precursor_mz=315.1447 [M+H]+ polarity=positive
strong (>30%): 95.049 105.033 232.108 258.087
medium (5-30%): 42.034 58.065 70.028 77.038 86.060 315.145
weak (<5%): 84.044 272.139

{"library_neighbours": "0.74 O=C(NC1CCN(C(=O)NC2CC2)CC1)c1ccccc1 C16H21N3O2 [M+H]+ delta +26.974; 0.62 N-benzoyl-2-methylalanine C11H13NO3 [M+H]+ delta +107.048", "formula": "C16H18N4O3", "fragments": "258.087 C13H12N3O3+; 232.108 C12H14N3O2+; 86.060 C4H8NO+; 77.038 C6H5+; 70.028 C3H4NO+", "diagnostic_ions": "77.038 = phenyl", "groups": "urea, benzene ring, morpholine", "smiles": "O=C(NC1CC1)N1CCOC(c2noc(-c3ccccc3)n2)C1", "instrument": "Orbitrap ID-X", "collision_energy": "merged NCE 15/20/60"}
